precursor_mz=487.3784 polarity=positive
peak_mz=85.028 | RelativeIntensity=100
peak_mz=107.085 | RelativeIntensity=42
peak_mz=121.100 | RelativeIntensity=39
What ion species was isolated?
[M+H-H2O]+
Formula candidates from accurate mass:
C31H52O5 (+0.4 ppm), C28H53FO6 (-1.8 ppm), C32H53FOS (+3.1 ppm), C24H49FN6O4 (+3.5 ppm); 18 CHNOPSFCl formulas within 5 ppm
Proposed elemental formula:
C31H52O5
Instrument:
Orbitrap ID-X
CE:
NCE 60
